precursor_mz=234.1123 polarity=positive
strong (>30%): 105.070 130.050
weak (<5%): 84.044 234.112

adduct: [M+H]+
formula: C13H15NO3
precursor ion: C13H16NO3+
fragments: 130.050 C5H8NO3+; 105.070 C8H9+
smiles: CC(c1ccccc1)N1CC(C(=O)O)CC1=O
instrument: Orbitrap ID-X
collision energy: NCE 20
